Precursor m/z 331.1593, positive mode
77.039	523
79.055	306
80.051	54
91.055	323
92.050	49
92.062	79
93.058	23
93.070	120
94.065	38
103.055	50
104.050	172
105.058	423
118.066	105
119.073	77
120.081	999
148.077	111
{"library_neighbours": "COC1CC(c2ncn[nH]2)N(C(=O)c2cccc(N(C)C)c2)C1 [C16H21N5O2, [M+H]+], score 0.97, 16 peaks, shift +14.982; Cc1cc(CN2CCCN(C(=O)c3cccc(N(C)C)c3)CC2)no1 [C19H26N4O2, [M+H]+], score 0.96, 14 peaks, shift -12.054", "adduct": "[M+H]+", "candidate_formulas": "C17H22N4OS (+1.8 ppm), C11H25Cl2FN6 (+5.6 ppm), C8H21F2N8O2P (+8.2 ppm), C21H24ClF (-9.2 ppm); 46 CHNOPSFCl formulas within 10 ppm", "formula": "C17H22N4OS", "precursor_ion": "C17H23N4OS+", "smiles": "CN(C)c1cccc(C(=O)Nc2ncc(C3CCNCC3)s2)c1", "name": "3-(dimethylamino)-N-[5-(piperidin-4-yl)-1,3-thiazol-2-yl]benzamide", "instrument": "Bruker timsTOF Pro 2", "collision_energy": "60 eV", "ccs": "186.1"}
